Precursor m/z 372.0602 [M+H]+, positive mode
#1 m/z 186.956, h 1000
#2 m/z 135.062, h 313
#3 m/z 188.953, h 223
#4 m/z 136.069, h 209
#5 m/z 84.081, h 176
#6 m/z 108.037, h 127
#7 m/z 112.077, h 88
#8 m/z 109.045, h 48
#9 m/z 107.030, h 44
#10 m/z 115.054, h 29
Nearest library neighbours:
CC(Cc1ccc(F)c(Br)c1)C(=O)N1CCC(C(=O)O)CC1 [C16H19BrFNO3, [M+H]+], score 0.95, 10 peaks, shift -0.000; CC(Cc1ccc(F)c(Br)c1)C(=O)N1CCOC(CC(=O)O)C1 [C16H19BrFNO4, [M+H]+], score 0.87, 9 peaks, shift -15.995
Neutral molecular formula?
C16H19BrFNO3
Fragment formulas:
186.956 C7H5BrF+; 136.069 C9H9F+; 135.062 C9H8F+; 112.077 C6H10NO+; 109.045 C7H6F+; 108.037 C7H5F+; 107.030 C7H4F+; 84.081 C5H10N+
Inferred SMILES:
CC(Cc1ccc(F)c(Br)c1)C(=O)N1CCCC(C(=O)O)C1
Any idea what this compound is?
1-[3-(3-bromo-4-fluorophenyl)-2-methylpropanoyl]piperidine-3-carboxylic acid
MS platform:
Bruker timsTOF Pro 2
CE:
60 eV
CCS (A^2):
171.5
